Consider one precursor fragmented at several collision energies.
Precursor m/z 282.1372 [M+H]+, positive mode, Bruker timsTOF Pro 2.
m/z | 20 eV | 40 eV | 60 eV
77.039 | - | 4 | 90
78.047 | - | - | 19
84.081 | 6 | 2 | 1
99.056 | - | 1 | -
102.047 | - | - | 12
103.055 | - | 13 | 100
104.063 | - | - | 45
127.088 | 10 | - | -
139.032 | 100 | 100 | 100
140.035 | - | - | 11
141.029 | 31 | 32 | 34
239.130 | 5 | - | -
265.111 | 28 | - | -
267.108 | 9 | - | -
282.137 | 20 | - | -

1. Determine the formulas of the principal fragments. 265.111 C14H18ClN2O+; 139.032 C8H8Cl+; 127.088 C6H11N2O+; 104.063 C8H8+; 103.055 C8H7+; 102.047 C8H6+; 78.047 C6H6+; 77.039 C6H5+
2. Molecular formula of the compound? C14H20ClN3O
3. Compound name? 4-{[(4-chloro-3-methylphenyl)methyl]amino}piperidine-1-carboxamide
4. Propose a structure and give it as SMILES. Cc1cc(CNC2CCN(C(N)=O)CC2)ccc1Cl
